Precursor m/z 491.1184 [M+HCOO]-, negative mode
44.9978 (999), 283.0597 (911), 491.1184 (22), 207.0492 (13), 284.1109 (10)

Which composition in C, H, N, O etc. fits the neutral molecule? C22H22O10. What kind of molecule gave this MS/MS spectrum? Furanoisoflavonoids. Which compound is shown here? Trifolirhizin. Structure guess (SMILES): OCC1OC(Oc2ccc3c(c2)OCC2c4cc5c(cc4OC32)OCO5)C(O)C(O)C1O. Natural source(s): Sophora flavescens, Trifolium pratense, Styphnolobium japonicum and others. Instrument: Orbitrap ID-X. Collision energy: NCE 20%.
